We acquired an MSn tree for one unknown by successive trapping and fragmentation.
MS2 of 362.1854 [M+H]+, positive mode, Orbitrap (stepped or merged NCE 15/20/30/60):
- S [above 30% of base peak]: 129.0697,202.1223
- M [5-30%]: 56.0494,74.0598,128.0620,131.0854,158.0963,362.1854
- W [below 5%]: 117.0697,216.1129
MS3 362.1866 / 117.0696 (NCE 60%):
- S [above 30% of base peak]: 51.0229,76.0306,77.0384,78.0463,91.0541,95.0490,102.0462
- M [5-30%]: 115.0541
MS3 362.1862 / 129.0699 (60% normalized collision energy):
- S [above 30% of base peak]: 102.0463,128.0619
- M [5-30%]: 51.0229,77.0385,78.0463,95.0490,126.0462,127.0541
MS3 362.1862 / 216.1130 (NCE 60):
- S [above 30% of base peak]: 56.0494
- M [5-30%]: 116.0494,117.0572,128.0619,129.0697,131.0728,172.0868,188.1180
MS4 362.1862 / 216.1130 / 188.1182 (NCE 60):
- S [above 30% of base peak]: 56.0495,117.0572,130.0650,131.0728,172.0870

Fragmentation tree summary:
C22H24N3O2+, minus C13H15N3O2 gives C9H9+
C22H24N3O2+, minus C12H15N3O2 gives C10H9+
C22H24N3O2+, minus C10H10O gives C12H14N3O+, minus CO gives C11H14N3+
1. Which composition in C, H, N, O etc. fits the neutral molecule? C22H23N3O2
2. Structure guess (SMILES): Cc1ccccc1-c1noc(CN2CCOC3(CCc4ccccc43)C2)n1
